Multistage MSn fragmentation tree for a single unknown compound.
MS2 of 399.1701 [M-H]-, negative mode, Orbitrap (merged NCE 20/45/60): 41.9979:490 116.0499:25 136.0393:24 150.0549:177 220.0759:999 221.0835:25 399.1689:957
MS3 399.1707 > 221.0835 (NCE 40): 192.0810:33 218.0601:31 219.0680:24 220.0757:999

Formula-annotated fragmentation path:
C25H23N2O3- -(C10H12NO2)-> C15H11NO-
formula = C25H24N2O3
smiles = COc1ccc(C(CNC(=O)c2ccccc2OC)c2c[nH]c3ccccc23)cc1
